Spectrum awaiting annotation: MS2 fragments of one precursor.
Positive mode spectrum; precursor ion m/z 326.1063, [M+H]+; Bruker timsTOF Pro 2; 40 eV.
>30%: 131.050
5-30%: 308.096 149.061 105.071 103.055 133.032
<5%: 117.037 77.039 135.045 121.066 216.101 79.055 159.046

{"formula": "C15H19NO5S", "smiles": "O=C(CCc1ccc(C(=O)O)cc1)NCC1CCS(=O)(=O)C1"}
